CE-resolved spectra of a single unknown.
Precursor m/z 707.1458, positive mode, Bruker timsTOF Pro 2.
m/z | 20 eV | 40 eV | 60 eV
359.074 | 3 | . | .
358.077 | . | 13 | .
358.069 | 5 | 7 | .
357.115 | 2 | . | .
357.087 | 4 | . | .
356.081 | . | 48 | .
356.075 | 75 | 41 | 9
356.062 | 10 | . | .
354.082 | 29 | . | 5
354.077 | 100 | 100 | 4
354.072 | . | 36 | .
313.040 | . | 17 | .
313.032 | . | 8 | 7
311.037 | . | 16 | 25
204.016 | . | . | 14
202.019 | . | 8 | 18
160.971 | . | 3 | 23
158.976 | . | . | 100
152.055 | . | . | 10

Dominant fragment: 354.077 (C16H18Cl2N3O2+) at low energy, 158.976 (C7H5Cl2+) at high energy.
{"adduct": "[2M+H]+", "fragments": "354.077 C16H18Cl2N3O2+, 158.976 C7H5Cl2+", "formula": "C16H17Cl2N3O2", "smiles": "CC(N)CC(=O)Nc1ccc(=O)n(Cc2ccc(Cl)c(Cl)c2)c1"}
